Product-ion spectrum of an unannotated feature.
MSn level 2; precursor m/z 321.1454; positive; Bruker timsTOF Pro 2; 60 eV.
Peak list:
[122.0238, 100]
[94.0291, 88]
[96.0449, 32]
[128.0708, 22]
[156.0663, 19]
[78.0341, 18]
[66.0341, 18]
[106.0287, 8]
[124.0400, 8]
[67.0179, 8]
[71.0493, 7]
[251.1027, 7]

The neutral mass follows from [M+H]+ as 321.1454 - 1.0073 = 320.1381 Da.
The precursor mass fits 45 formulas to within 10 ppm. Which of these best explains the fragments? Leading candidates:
C9H20N8O3S +0.7 ppm, 98%
C16H20N2O5 +2.8 ppm, 100%
C14H17FN6O2 -4.9 ppm, 98%
C10H21N6O4P +6.0 ppm, 100%
C9H17FN8O4 +7.6 ppm, 100%
Tie-break: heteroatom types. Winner C16H20N2O5 (+2.8 ppm, RDBE 8); runner-up C10H21N6O4P needs more element kinds.
Can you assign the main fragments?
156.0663 C7H10NO3+, loss of C9H11NO2
128.0708 C6H10NO2+, loss of C10H11NO3
122.0238 C6H4NO2+, loss of C10H17NO3
96.0449 C5H6NO+, loss of C11H15NO4
94.0291 C5H4NO+, loss of C11H17NO4
Thus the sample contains 7-[2-(oxolan-3-yloxy)pyridine-4-carbonyl]-3,9-dioxa-7-azabicyclo[3.3.1]nonane (C16H20N2O5), drawn as O=C(c1ccnc(OC2CCOC2)c1)N1CC2COCC(C1)O2.
